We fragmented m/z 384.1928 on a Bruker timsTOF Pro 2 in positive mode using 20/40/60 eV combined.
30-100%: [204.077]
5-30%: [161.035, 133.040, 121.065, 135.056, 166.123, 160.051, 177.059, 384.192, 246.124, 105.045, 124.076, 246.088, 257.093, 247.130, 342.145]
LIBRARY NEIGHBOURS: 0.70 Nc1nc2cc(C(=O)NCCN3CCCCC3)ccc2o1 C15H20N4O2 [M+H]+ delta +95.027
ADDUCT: [M+H]+
CANDIDATE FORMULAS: C14H31ClN5O3P (+0.6 ppm), C21H25N3O4 (+2.7 ppm), C21H28ClF2NO (+7.2 ppm), C11H26ClF4N7O (+8.3 ppm); 66 CHNOPSFCl formulas within 10 ppm
FORMULA: C21H25N3O4
FRAGMENTS: 204.077 C10H10N3O2+, 161.035 C8H5N2O2+, 133.040 C7H5N2O+
SMILES: Cc1cc(C(=O)N2CCOCC2c2ccc(CC)o2)c2c(C(C)C)noc2n1
